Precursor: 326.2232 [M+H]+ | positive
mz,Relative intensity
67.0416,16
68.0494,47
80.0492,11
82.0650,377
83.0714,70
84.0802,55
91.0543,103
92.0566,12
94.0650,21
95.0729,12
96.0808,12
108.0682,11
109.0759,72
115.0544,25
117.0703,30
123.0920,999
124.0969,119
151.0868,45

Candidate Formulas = C12H29ClFN7 (+0.7 ppm), C20H27N3O (+1.6 ppm), C19H32ClNO (-4.1 ppm), C14H29F2N3O3 (-5.5 ppm), C15H27F4N3 (+5.6 ppm); 16 CHNOPSFCl formulas within 10 ppm
Formula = C20H27N3O
Precursor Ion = C20H28N3O+
Fragments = 151.0868 C8H11N2O+; 123.0920 C7H11N2+; 117.0703 C9H9+; 109.0759 C6H9N2+; 91.0543 C7H7+; 84.0802 C5H10N+; 82.0650 C5H8N+; 68.0494 C4H6N+
Diagnostic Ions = 91.0543 = benzyl/tropylium, 84.0802 = tetrahydropyridinium (piperidine type)
Groups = amide; benzene ring; piperidine; pyrazole
Smiles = Cc1nn(C)c(C)c1CC(=O)N1CCCCC1Cc1ccccc1
Instrument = Bruker timsTOF Pro 2
Collision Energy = 60 eV
Ccs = 180.5
